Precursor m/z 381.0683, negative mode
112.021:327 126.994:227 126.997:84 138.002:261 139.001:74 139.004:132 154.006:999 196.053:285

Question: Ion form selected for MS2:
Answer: [M+HCOO]-
Question: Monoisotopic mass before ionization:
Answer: 336.0699
Question: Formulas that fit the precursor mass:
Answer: C16H17ClN2O2S (+0.5 ppm), C11H20ClF2O5P (-1.2 ppm), C14H13FN4O3S (+2.6 ppm), C20H14FO2P (-4.3 ppm), C9H14ClFN8OS (+5.1 ppm); 110 CHNOPSFCl formulas within 10 ppm
Question: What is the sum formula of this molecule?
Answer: C16H17ClN2O2S
Question: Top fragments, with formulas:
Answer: 196.053 C10H11ClNO-, 154.006 C7H5ClNO-, 138.002 C6H4NOS-, 126.994 C6H4ClO-, 112.021 C5H6NS-
Question: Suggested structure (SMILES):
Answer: C(=O)(NCc1ccsc1)NC1CCCOc2cc(Cl)ccc21
Question: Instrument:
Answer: Bruker timsTOF Pro 2
Question: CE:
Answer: 40 eV
Question: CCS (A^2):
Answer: 190.6
